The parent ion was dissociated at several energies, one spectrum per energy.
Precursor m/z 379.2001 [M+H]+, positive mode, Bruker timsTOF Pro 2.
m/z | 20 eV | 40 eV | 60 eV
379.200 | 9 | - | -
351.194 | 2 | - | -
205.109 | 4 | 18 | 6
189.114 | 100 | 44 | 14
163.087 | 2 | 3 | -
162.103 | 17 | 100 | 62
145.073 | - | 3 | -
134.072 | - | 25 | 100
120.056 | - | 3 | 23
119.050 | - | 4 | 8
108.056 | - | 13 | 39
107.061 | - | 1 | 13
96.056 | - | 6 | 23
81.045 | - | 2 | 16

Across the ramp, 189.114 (C10H13N4+) is the base peak at the low end and 134.072 (C7H8N3+) at the high end.
{"formula": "C19H22N8O", "smiles": "Cc1ccc(-c2nnn(CC(=O)NC3CCCN(c4cccnn4)C3)n2)cc1"}
